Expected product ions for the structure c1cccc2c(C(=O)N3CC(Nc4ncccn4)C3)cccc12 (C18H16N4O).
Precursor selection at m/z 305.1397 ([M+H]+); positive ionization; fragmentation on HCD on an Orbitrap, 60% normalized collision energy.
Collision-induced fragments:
mz,intensity,formula
155.050,100,C11H7O+
155.061,63,
134.072,49,C7H8N3+
145.065,45,
97.040,16,C4H5N2O+
108.056,14,C5H6N3+
106.040,10,C5H4N3+
96.056,5,C4H6N3+
127.055,5,C10H7+
107.061,3,C6H7N2+
152.083,3,
103.055,2,
